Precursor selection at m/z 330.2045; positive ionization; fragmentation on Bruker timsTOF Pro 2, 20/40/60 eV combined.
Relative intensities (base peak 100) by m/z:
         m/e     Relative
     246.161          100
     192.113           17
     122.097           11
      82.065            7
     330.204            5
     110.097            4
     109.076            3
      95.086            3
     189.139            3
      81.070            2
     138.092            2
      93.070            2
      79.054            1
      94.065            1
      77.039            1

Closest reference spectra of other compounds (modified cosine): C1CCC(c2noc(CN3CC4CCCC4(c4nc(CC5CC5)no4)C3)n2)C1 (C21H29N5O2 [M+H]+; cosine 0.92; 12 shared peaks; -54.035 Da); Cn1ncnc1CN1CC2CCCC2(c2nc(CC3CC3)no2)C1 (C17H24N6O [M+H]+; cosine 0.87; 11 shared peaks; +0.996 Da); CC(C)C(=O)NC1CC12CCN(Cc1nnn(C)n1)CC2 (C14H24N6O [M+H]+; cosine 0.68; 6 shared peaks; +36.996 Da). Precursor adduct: [M+H]+. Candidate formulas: C13H24FN7O2 (-1.0 ppm), C16H23N7O (+2.5 ppm), C16H31N3S2 (+3.9 ppm), C13H29F2N3O2S (+7.2 ppm), C13H27N7OS (-7.8 ppm); 23 CHNOPSFCl formulas within 10 ppm. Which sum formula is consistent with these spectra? C16H23N7O. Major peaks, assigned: 246.161 C14H20N3O+, 192.113 C10H14N3O+, 122.097 C8H12N+, 110.097 C7H12N+, 109.076 C6H9N2+, 95.086 C7H11+. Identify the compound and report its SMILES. Cn1nnnc1CN1CC2CCCC2(c2nc(CC3CC3)no2)C1.
